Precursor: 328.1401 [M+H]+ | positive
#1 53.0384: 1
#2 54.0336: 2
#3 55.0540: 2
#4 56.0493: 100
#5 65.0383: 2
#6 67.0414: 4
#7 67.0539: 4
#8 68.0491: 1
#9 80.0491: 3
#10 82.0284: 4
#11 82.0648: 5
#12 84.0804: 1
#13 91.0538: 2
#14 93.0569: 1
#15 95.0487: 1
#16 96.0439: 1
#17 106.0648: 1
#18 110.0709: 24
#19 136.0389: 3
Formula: C16H17N5O3
Smiles: O=C(Nc1ccc2c(c1)OCO2)N1CC(n2cc(C3CC3)nn2)C1
Instrument: Orbitrap ID-X
Collision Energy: NCE 60%
